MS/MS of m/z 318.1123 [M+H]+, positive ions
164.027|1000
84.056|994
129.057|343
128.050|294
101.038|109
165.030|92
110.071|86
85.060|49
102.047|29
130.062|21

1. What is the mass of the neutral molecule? 317.1043
2. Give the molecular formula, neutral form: C15H16ClN5O
3. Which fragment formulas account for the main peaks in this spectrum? 164.027 C9H7ClN+; 129.057 C9H7N+; 128.050 C9H6N+; 110.071 C5H8N3+; 101.038 C8H5+; 84.056 C3H6N3+
4. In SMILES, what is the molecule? CC(NC(=O)Cc1c[nH]c2cc(Cl)ccc12)c1nncn1C
5. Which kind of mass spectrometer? Bruker timsTOF Pro 2
6. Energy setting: 60 eV
7. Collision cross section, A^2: 172.5
